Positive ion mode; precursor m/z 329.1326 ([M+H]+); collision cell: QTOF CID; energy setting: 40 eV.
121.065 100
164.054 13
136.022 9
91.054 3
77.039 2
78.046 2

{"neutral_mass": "328.1245", "candidate_formulas": "C13H23F2O5P (+0.6 ppm), C18H20N2O2S (+2.4 ppm), C16H19F3N2S (+9.8 ppm), C23H20S (-9.9 ppm); 61 CHNOPSFCl formulas within 10 ppm", "formula": "C18H20N2O2S", "smiles": "COc1ccc(CNC(=O)CN2CCSc3ccccc32)cc1"}
